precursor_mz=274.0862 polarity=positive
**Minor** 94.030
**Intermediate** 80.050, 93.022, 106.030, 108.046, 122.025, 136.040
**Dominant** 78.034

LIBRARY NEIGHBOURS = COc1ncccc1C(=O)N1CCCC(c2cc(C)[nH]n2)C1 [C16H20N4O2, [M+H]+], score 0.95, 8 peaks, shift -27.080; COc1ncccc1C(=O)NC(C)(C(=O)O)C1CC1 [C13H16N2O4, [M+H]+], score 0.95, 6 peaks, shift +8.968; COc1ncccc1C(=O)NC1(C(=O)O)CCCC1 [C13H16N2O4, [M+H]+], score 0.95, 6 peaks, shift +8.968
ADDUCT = [M+H]+
NEUTRAL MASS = 273.0783
FORMULA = C10H15N3O4S
FRAGMENTS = 136.040 C7H6NO2+; 108.046 C6H6NO+; 106.030 C6H4NO+; 80.050 C5H6N+; 78.034 C5H4N+
SMILES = COc1ncccc1C(=O)NCC(C)S(N)(=O)=O
INSTRUMENT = Bruker timsTOF Pro 2
COLLISION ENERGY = 60 eV
CCS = 156.7
